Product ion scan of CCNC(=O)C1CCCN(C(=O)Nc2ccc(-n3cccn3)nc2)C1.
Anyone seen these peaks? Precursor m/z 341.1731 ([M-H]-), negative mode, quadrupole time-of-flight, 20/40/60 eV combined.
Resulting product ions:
86.0611: 17
110.0616: 3
155.1191: 100
159.0676: 12
341.1726: 58
CCS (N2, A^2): 197.1
